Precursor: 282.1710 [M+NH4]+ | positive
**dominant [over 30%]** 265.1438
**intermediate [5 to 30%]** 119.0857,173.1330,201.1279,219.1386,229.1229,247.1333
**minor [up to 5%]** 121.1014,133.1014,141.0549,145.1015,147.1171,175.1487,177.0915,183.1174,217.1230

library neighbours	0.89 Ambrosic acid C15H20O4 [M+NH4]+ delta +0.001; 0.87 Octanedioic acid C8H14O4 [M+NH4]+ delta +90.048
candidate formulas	C12H21FO5 (-0.5 ppm), C8H17F5N4 (-0.6 ppm), C8H20N6O2S (+1.2 ppm), C15H20O4 (+3.8 ppm); 7 CHNOPSFCl formulas within 5 ppm
formula	C15H20O4
fragments	265.1438 C15H21O4+, 247.1333 C15H19O3+, 219.1386 C14H19O2+
smiles	O=C1OCC(CC=C(C)CC2CC(C)C(=O)O2)C1=C
name	(4R)-3-methylidene-4-[(E)-3-methyl-4-(4-methyl-5-oxooxolan-2-yl)but-2-enyl]oxolan-2-one
main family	Asteraceae
instrument	Orbitrap ID-X
collision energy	20% (normalized)
